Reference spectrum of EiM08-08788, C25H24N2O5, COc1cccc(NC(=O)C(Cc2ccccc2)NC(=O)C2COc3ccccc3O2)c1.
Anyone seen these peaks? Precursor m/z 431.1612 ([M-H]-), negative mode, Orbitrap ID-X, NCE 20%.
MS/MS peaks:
108.0445 34 C6H6NO-
109.0286 67 C6H5O2-
118.0288 46 C7H4NO-
122.0602 72 C7H8NO-
147.0314 64 C8H5NO2-
150.0548 43 C8H8NO2-
162.0547 33 C9H8NO2-
164.0704 24 C9H10NO2-
177.0656 37 C9H9N2O2-
178.0495 314 C9H8NO3-
192.0651 698 C10H10NO3-
208.0752 37 C14H10NO-
224.1062 23 C15H14NO-
238.0854 149 C15H12NO2-
252.1011 318 C16H14NO2-
264.1010 30 C17H14NO2-
267.1120 104 C16H15N2O2-
269.1274 999 C16H17N2O2-
361.1532 51 C22H21N2O3-
431.1590 288 C25H23N2O5-
